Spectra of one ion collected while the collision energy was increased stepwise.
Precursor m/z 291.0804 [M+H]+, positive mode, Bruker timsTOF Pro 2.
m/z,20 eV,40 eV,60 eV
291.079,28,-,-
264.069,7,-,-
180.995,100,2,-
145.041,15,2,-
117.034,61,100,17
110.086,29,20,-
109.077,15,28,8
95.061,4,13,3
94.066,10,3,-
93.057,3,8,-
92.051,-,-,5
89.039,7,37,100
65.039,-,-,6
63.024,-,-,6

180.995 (C8H5O3S+) is most intense at low collision energy but is overtaken by 89.039 (C7H5+) at high collision energy.
Top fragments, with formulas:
180.995 C8H5O3S+, 117.034 C8H5O+, 109.077 C6H9N2+, 95.061 C5H7N2+, 89.039 C7H5+
Which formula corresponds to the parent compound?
C14H14N2O3S
Translate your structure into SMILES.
CC1(C)CC1(C#N)NS(=O)(=O)c1cccc2ccoc12
